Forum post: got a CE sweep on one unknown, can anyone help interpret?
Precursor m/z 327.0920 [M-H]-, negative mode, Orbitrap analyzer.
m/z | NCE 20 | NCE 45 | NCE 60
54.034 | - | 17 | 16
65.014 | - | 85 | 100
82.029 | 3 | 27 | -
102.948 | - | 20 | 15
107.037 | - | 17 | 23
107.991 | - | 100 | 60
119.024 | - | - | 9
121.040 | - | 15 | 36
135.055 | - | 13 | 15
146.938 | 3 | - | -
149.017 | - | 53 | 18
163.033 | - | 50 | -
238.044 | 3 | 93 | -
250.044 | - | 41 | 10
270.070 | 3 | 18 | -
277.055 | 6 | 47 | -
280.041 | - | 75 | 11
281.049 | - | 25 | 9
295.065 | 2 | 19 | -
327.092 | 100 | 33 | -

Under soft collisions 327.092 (C16H15N4O2S-) leads; under hard collisions 65.014 (C3HN2-) leads.
{"formula": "C16H16N4O2S", "smiles": "COc1ncccc1CN(C)C(=O)c1cc(-c2cccs2)[nH]n1", "name": "N-[(2-METHOXYPYRIDIN-3-YL)METHYL]-N-METHYL-3-(THIOPHEN-2-YL)-1H-PYRAZOLE-5-CARBOXAMIDE"}
